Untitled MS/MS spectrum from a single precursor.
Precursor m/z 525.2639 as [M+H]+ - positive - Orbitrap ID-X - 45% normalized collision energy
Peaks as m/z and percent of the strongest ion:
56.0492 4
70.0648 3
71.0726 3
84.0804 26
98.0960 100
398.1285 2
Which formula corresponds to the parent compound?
C27H36N6O3S
Structural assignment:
C1CCN(CCOc2ccc(Nc3ncc(C)c(Nc4cccc(S(=O)(=O)NC(C)(C)C)c4)n3)cc2)C1
Compound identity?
Fedratinib
